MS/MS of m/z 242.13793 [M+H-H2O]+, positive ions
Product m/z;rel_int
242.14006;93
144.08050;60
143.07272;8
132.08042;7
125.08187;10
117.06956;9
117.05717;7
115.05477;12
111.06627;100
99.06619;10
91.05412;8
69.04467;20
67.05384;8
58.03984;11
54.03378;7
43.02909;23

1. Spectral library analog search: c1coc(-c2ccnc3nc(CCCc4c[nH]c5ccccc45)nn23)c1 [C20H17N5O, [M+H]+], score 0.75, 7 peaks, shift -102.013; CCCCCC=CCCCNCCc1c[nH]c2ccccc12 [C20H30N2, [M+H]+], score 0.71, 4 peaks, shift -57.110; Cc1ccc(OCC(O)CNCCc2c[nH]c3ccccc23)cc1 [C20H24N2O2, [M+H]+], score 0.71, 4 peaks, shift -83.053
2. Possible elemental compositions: C13H22FNOS (+2.3 ppm), C12H21NO5 (-2.9 ppm), C8H17F4N5 (-3.0 ppm)
3. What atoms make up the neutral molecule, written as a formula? C12H21NO5
4. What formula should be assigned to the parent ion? C12H20NO4+
5. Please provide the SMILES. COC(=O)C1COC(C)(C)N1C(=O)OC(C)(C)C
6. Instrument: Orbitrap ID-X, MSn scans merged into one pseudo-MS2
7. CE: stepped or merged NCE 20/30/40/60
